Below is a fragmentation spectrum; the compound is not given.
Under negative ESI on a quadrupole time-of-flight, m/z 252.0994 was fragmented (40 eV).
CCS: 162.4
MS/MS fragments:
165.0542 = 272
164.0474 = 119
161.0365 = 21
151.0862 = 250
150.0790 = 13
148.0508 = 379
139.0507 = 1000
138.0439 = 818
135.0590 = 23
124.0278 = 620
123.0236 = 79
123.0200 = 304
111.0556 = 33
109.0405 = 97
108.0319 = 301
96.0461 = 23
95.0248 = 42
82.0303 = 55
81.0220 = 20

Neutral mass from [M-H]-: 252.0994 + 1.0073 = 253.1067 Da.
Note: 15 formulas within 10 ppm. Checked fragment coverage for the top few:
C11H15N3O4 +1.7 ppm, 98%
C9H20NO5P -4.9 ppm, 30%
C6H16ClN7O2 +5.0 ppm, 67%
C9H12FN7O -8.1 ppm, 78%
C10H18F2NO2P +9.3 ppm, 31%
Assigning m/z 164.0474 as C7H6N3O2- works for C11H15N3O4; the same peak has no subformula in C9H12FN7O.
On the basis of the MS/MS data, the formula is C11H15N3O4 (+1.7 ppm; 6 rings and double bonds).
Main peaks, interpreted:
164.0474 C7H6N3O2-, loss of C4H8O2
148.0508 C7H6N3O-, loss of C4H8O3
139.0507 C6H7N2O2-, loss of C5H7NO2
138.0439 C6H6N2O2-, loss of C5H8NO2
124.0278 C5H4N2O2-, loss of C6H10NO2
123.0200 C5H3N2O2-, loss of C6H11NO2
109.0405 C5H5N2O-, loss of C6H9NO3
Substructure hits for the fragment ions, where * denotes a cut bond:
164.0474 *C(*)NC(=O)c1ccc(=O)n(C)n1
139.0507 *C(=O)c1ccc(=O)n(C)n1
138.0439 *C(=O)c1ccc(=O)n(C)n1
124.0278 *C(=O)c1ccc(=O)n(*)n1
Identified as CC(C)C(NC(=O)c1ccc(=O)n(C)n1)C(=O)O (molecular formula C11H15N3O4).
